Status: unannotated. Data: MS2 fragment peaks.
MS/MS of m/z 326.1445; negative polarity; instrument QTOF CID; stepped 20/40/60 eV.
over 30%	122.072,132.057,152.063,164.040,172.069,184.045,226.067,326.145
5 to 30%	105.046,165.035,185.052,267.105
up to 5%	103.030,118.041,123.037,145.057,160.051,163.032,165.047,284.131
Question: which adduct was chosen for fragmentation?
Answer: [M-H]-
Question: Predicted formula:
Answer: C14H19F2N5O2
Question: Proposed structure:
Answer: O=C(C)NC(C)(C)c1noc(Cc2c(C)nn(C(F)F)c2C)n1
